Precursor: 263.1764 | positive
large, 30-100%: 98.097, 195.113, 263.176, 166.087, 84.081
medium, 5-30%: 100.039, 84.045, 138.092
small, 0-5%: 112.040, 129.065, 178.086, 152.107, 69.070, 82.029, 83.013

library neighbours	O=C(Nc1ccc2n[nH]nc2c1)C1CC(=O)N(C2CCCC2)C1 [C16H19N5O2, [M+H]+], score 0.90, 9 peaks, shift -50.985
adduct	[M+H]+
neutral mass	262.1681
formula	C15H22N2O2
rdbe	6
smiles	O=C(C1CC(=O)N(C2CCCC2)C1)N1CC2(CC2)C1
instrument	Bruker timsTOF Pro 2
collision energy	stepped 20/40/60 eV
ccs	168.0
